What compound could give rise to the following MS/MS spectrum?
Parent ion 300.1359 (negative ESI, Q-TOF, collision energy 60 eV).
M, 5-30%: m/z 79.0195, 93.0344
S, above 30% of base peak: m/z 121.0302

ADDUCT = [M-H]-
FORMULA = C16H19N3O3
SMILES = CC(C)n1cc(C(=O)N2CCOc3cc(O)ccc3C2)cn1
